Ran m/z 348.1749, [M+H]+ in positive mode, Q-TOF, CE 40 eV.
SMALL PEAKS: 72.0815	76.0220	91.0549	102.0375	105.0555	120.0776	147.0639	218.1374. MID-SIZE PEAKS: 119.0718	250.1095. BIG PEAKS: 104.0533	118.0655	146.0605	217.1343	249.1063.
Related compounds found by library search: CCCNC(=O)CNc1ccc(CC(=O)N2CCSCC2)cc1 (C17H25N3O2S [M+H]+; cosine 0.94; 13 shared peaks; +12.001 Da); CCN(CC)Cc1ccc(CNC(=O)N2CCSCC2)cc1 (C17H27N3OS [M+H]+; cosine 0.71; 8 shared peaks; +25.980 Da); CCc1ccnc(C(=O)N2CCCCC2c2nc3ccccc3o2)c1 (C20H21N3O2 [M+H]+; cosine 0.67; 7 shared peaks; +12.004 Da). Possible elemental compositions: C15H23F6NO (-2.2 ppm), C18H25N3O2S (+2.5 ppm), C10H21F4N7O2 (-4.8 ppm); 50 CHNOPSFCl formulas within 10 ppm. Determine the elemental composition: C18H25N3O2S. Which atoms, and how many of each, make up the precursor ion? C18H26N3O2S+. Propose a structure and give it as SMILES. CN(C(=O)CNc1ccc(CC(=O)N2CCSCC2)cc1)C1CC1.
